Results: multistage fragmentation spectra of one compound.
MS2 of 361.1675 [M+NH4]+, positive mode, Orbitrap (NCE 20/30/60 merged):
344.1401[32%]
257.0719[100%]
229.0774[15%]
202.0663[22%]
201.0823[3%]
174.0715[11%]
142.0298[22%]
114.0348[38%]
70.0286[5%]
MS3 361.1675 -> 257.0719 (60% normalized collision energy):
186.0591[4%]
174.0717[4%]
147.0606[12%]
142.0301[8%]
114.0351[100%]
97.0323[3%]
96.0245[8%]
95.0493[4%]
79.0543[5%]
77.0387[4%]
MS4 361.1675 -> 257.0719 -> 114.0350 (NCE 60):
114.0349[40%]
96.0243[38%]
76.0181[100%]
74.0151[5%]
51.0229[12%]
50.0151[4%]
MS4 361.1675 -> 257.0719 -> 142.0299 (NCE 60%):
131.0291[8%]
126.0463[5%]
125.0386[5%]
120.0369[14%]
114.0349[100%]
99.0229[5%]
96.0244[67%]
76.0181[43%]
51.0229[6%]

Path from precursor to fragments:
C18H22FN4O3+ -(C4H12N2O)-> C14H10FN2O2+
Deduce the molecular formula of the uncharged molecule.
C18H18FN3O3
Molecular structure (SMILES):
Cc1ccc(NC(=O)c2ccc(F)cn2)cc1C(=O)N1CCOCC1
Which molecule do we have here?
5-fluoro-N-[4-methyl-3-(morpholine-4-carbonyl)phenyl]pyridine-2-carboxamide
